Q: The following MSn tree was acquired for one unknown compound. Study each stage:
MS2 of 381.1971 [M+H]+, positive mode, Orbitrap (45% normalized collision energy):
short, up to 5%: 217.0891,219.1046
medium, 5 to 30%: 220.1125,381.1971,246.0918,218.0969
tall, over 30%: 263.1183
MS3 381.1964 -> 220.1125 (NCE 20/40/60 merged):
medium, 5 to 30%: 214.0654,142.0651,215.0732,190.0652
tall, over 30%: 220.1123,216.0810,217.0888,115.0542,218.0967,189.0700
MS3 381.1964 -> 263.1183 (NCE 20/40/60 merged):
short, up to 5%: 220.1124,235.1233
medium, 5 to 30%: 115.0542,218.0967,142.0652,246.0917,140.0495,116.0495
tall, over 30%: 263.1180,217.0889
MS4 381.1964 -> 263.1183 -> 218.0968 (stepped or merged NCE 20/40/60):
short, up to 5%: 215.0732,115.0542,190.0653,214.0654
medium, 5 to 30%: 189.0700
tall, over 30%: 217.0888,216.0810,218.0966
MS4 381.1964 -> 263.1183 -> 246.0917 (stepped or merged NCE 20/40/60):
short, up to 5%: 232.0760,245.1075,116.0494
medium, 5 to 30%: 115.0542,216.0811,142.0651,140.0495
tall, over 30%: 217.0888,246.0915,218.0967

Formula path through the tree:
C26H25N2O+ -(C10H11NO)-> C16H14N+
C26H25N2O+ -(C9H10)-> C17H15N2O+ -(CH3NO)-> C16H12N+
C26H25N2O+ -(C9H10)-> C17H15N2O+ -(H3N)-> C17H12NO+
FORMULA	C26H24N2O
SMILES	CCC(NC(=O)c1c(C)c(-c2ccccc2)nc2ccccc12)c1ccccc1
